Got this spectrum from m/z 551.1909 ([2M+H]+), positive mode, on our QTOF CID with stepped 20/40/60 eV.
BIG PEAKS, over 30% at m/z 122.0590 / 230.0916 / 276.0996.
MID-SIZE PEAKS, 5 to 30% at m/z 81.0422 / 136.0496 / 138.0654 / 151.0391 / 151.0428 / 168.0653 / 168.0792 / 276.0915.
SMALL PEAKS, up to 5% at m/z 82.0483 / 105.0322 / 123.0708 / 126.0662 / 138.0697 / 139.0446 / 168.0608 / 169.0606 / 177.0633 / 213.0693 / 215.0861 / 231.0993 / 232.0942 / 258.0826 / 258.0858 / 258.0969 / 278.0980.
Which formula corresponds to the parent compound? C13H13N3O4
Fragment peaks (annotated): 276.0996 C13H14N3O4+; 138.0697 C8H10O2+; 126.0662 C5H8N3O+
Ring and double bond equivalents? 9
What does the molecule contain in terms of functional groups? carboxylic acid; amide; furan; pyrazole
Structure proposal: O=C(O)C1c2ccoc2CCN1C(=O)Cc1ccn[nH]1
